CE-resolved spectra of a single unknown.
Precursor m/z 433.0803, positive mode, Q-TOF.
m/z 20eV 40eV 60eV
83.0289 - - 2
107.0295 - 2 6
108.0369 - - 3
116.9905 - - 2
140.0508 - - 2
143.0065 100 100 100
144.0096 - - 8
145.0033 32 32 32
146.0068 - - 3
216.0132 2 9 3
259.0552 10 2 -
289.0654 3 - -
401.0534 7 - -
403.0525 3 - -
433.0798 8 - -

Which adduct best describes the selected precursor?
[M+H]+
Chemical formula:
C18H19ClF2N2O4S
Which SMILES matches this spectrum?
CNS(=O)(=O)c1cc(C(=O)N(CCOC)Cc2ccc(F)cc2Cl)ccc1F
Identity:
N-[(2-chloro-4-fluorophenyl)methyl]-4-fluoro-N-(2-methoxyethyl)-3-(methylsulfamoyl)benzamide
